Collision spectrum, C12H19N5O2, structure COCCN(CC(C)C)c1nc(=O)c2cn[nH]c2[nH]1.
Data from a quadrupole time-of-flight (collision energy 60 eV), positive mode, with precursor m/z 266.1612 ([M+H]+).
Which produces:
-----
69.0446   94
79.0293   179
110.0349   203
122.0718   174
134.0354   439
135.0308   999 C5H3N4O+
161.0464   156 C7H5N4O+
178.0724   160 C7H8N5O+
-----
